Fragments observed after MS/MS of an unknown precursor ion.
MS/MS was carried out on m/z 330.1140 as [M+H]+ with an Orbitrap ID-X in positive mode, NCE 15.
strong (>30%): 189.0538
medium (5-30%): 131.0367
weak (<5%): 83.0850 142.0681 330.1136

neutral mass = 329.1077
precursor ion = C13H21ClN5OS+
fragments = 189.0538 C6H10ClN4O+; 142.0681 C7H12NS+; 131.0367 C5H8ClN2+; 83.0850 C6H11+
formula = C13H20ClN5OS
rdbe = 6
groups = amide; pyrazole; aryl chloride
smiles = Cc1nn(C)c(C(=O)NNC(=S)NC2CCCCC2)c1Cl
name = 2-[(4-chloro-1,3-dimethyl-1H-pyrazol-5-yl)carbonyl]-N-cyclohexylhydrazinecarbothioamide
